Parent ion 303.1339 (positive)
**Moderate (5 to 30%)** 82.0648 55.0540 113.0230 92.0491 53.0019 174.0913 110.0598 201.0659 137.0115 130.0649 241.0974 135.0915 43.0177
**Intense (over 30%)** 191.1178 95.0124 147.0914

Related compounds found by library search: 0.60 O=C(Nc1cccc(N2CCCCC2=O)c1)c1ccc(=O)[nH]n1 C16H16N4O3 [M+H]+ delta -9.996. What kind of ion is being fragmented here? [M+H]+. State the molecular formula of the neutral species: C16H18N2O4. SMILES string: O=C1CCCCN1c1cccc(NC(=O)C2(C(=O)O)CC2)c1. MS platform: Orbitrap ID-X. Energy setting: NCE 60.
